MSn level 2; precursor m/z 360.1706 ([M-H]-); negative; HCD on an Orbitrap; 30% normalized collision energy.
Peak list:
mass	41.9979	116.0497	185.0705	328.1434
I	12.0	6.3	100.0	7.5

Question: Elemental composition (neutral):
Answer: C22H23N3O2
Question: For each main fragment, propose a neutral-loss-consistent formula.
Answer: 328.1434 C21H18N3O-; 185.0705 C11H9N2O-; 116.0497 C8H6N-; 41.9979 CNO-
Question: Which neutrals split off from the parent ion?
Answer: CH4O (methanol) to 328.1434
Question: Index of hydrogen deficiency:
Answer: 13
Question: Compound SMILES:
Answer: COCCn1c(C(=O)NCCc2c[nH]c3ccccc23)cc2ccccc21
